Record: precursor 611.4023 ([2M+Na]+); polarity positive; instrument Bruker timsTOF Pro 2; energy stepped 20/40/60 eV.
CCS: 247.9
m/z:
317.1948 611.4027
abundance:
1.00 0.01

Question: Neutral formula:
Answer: C15H26N4O2
